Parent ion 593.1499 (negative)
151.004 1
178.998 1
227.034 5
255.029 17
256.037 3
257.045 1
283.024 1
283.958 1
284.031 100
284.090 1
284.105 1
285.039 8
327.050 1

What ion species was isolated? [M-H]-
What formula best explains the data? C27H30O15
Based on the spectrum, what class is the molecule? Phenylpropanoids and polyketides > Flavonoids > Flavonoid glycosides
NP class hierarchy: Shikimates and Phenylpropanoids > Flavonoids
Identified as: kaempferol 3-neohesperidoside
What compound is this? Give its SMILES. CC1OC(OC2C(Oc3c(-c4ccc(O)cc4)oc4cc(O)cc(O)c4c3=O)OC(CO)C(O)C2O)C(O)C(O)C1O
Documented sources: Ginkgo biloba, Clitoria ternatea, Allium ursinum and 9 more
Which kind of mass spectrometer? Orbitrap ID-X
Collision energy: NCE 45%
